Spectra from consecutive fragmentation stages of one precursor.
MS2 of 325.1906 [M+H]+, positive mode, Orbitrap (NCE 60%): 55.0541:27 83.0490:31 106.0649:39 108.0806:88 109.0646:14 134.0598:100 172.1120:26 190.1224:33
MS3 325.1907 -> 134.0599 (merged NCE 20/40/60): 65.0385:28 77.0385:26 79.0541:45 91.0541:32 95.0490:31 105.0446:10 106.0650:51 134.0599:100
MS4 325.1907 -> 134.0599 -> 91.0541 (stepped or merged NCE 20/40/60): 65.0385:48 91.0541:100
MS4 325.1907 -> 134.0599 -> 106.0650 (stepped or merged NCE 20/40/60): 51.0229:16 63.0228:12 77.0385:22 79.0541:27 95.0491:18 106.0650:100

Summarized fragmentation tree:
C20H25N2O2+ -(C12H17NO)-> C8H8NO+ -(CHNO)-> C7H7+
C20H25N2O2+ -(C12H17NO)-> C8H8NO+ -(CO)-> C7H8N+
{"formula": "C20H24N2O2", "smiles": "Cc1cccc(NC(=O)CCCCC(=O)Nc2cccc(C)c2)c1"}
